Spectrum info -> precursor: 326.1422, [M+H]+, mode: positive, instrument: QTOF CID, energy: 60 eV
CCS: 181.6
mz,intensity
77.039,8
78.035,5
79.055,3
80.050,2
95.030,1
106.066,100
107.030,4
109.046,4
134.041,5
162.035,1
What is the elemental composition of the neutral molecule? C17H16FN5O
Name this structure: 1-(4-fluorophenyl)-N-methyl-N-[2-(pyridin-4-yl)ethyl]-1H-1,2,3-triazole-4-carboxamide
Enter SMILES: c1(F)ccc(-n2cc(C(=O)N(C)CCc3ccncc3)nn2)cc1
